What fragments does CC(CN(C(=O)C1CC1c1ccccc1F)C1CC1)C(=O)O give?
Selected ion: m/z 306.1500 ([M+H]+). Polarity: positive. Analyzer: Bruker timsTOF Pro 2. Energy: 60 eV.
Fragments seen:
s (30-100%) | 109.046 [C7H6F+], 115.055, 125.039 [C10H5+], 133.045 [C9H6F+], 145.046 [C10H6F+]
m (5-30%) | 99.024, 135.061 [C9H8F+], 162.048 [C10H7FO+]
w (0-5%) | 83.030, 163.055 [C10H8FO+], 173.051
Ion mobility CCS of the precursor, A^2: 167.6
